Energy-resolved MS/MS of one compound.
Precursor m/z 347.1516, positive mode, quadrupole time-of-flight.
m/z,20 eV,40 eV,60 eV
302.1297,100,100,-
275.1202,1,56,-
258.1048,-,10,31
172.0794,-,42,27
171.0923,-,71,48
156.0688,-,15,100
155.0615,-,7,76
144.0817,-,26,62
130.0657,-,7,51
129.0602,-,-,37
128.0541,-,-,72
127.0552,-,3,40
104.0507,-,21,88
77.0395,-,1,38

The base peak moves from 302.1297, C19H16N3O+, at the lowest energy to 156.0688, C10H8N2+, at the highest.
1. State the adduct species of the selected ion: [M+H]+
2. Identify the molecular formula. C20H18N4O2
3. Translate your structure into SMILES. CC(NC(=O)c1cnnc(-c2ccccc2)c1)(C(N)=O)c1ccccc1
